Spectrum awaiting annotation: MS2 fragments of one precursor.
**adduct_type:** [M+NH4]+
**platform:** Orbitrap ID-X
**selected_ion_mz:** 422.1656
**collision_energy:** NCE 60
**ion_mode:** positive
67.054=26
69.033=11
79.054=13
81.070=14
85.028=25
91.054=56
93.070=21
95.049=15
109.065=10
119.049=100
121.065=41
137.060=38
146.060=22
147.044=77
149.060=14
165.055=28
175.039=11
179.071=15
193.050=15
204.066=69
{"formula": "C17H24O11", "smiles": "COC(=O)C1=COC(OC2OC(CO)C(O)C(O)C2O)C2C(C(=O)O)CCC12", "name": "11-Methylforsythide"}
